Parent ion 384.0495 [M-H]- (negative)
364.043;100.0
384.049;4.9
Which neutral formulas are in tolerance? C15H16FN3O4S2 (+0.4 ppm), C11H19ClF3NO6S (-1.5 ppm), C15H19ClF3NOS2 (+5.0 ppm), C8H16ClF4N7S2 (+9.0 ppm), C16H14F3N3OS2 (+9.7 ppm); 176 CHNOPSFCl formulas within 10 ppm. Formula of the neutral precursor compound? C15H16FN3O4S2. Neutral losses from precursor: FH (hydrogen fluoride) to 364.043. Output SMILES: O=C(Cc1cscn1)Nc1cc(S(=O)(=O)N2CCOCC2)ccc1F. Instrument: Bruker timsTOF Pro 2. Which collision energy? 20 eV. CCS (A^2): 186.7.
